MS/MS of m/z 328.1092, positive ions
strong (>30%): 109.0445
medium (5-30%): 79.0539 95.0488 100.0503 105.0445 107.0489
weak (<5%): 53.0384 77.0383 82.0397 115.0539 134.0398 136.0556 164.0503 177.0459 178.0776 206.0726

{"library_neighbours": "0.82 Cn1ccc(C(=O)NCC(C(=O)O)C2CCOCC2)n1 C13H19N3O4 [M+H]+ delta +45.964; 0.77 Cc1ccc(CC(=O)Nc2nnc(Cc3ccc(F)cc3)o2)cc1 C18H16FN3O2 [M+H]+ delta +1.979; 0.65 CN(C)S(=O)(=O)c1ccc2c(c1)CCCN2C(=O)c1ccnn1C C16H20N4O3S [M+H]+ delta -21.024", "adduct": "[M+H]+", "formula": "C17H14FN3O3", "fragments": "109.0445 C7H6F+; 95.0488 C6H7O+; 79.0539 C6H7+", "diagnostic_ions": "109.0445 = fluorobenzyl, 77.0383 = phenyl", "groups": "amide, benzene ring, aryl fluoride", "smiles": "O=C(COc1ccccc1)Nc1nnc(Cc2ccc(F)cc2)o1", "instrument": "Orbitrap ID-X", "collision_energy": "60% (normalized)"}
